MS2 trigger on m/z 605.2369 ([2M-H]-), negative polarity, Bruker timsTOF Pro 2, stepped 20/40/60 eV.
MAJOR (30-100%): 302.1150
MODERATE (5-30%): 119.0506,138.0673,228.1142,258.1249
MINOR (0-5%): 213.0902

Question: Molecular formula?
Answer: C15H17N3O4
Question: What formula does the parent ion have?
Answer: C30H33N6O8-
Question: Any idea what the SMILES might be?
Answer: COc1ccc(CNC(=O)c2cc(C)nn2C)cc1C(=O)O
